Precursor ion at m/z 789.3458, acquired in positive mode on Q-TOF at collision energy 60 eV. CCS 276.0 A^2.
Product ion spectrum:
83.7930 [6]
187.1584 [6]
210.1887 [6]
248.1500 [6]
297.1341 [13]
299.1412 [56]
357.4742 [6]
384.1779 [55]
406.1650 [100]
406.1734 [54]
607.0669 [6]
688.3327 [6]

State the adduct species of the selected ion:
[2M+Na]+
Predicted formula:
C19H29NO5S
Proposed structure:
Cc1cc(S(=O)(=O)N2CC(C)(C)OC3(CCOC3)C2)ccc1OC(C)C
